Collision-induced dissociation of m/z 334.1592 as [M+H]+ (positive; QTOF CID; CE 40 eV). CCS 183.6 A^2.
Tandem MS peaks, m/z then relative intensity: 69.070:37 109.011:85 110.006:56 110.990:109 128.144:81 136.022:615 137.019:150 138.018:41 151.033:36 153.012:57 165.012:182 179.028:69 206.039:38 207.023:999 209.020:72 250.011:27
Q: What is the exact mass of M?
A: 333.1511
Q: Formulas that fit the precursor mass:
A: C17H23N3O2S (+2.5 ppm), C9H19F4N7O2 (-5.1 ppm), C14H27N3O2S2 (-7.6 ppm), C10H24FN3O8 (-8.5 ppm), C15H22F3N3S (+9.8 ppm); 48 CHNOPSFCl formulas within 10 ppm
Q: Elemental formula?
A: C17H23N3O2S
Q: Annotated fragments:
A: 179.028 C8H7N2OS+, 165.012 C7H5N2OS+, 128.144 C8H18N+
Q: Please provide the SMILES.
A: CC(C)C1CCCCN1C(=O)CCc1nnc(-c2ccsc2)o1
